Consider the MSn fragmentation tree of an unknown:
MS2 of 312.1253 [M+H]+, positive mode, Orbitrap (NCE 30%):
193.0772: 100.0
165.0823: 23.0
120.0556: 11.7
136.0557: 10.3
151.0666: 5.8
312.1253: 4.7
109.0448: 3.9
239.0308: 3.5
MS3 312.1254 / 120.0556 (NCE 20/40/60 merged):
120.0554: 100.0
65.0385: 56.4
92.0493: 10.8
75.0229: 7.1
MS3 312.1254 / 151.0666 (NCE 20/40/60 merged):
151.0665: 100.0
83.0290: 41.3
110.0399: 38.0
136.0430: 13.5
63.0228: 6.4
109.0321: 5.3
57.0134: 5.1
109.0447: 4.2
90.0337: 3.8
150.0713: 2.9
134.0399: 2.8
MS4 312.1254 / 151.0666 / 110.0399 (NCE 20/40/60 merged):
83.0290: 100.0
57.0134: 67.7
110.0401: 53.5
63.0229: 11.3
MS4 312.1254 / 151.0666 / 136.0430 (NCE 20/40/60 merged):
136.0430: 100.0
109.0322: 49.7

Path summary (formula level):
C16H15FN5O+, minus C10H9FN2O gives C6H6N3+
C16H15FN5O+, minus C8H7N3O gives C8H8FN2+, minus C2H3N gives C6H5FN+
C16H15FN5O+, minus C8H7N3O gives C8H8FN2+, minus CH3 gives C7H5FN2+
Empirical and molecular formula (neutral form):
C16H14FN5O
Proposed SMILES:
CC(=NNC(=O)Cn1nc2ccccc2n1)c1ccc(F)cc1
